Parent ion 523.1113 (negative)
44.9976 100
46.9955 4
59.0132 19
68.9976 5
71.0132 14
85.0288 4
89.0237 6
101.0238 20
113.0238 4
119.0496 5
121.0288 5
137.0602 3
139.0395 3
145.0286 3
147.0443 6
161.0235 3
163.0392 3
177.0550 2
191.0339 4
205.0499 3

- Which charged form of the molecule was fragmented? [M+HCOO]-
- Based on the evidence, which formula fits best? C19H26O12S
- Annotated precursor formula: C20H27O14S-
- Which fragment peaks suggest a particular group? 113.0238 = hexuronic-acid or hexose ring fragment, 59.0132 = acetate or sugar cross-ring ion
- Into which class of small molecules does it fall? Lipids and lipid-like molecules > Prenol lipids
- Biosynthetic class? Terpenoids; Monoterpenoids
- Deduced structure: COC(=O)C1=COC(OC2OC(CO)C(O)C(O)C2O)C2C(COC(=O)SC)=CC(O)C12
- Record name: Paederosidic acid methyl ester
- Instrument: Orbitrap ID-X
- Energy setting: 60% (normalized)
